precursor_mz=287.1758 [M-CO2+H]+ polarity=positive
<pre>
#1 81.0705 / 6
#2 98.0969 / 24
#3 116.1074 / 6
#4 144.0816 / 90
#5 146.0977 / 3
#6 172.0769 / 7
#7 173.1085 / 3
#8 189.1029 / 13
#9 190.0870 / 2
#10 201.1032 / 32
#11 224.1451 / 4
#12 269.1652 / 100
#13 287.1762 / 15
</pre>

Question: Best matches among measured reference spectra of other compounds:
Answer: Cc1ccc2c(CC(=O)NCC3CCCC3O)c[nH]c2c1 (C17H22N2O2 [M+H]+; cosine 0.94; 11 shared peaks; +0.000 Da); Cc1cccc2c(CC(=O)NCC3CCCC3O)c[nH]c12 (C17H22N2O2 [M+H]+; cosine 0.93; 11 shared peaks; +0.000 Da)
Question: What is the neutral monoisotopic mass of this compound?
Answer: 330.1580
Question: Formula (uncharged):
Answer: C18H22N2O4
Question: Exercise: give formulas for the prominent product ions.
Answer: 269.1652 C17H21N2O+; 201.1032 C12H13N2O+; 144.0816 C10H10N+
Question: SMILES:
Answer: c1cccc2c1c(C(=O)NC1(CC(=O)O)CCOCC1)cn2CC
Question: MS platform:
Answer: Bruker timsTOF Pro 2
Question: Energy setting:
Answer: 20 eV
Question: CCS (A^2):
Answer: 170.3
